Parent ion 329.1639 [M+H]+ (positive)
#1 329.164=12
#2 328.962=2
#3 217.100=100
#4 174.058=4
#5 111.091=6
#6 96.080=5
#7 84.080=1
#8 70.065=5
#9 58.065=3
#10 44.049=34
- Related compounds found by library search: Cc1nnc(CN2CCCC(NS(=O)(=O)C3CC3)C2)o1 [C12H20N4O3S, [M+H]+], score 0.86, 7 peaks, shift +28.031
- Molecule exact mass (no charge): 328.1569
- Which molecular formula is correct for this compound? C14H24N4O3S
- Fragment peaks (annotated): 217.100 C9H17N2O2S+; 111.091 C6H11N2+; 96.080 C6H10N+; 70.065 C4H8N+; 44.049 C2H6N+
- Report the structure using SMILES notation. CC(C)c1noc(CN2CCC(NS(=O)(=O)C3CC3)CC2)n1
- Title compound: N-(1-{[3-(propan-2-yl)-1,2,4-oxadiazol-5-yl]methyl}piperidin-4-yl)cyclopropanesulfonamide
- Which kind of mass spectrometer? Orbitrap ID-X
- Collision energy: merged NCE 15/20/60
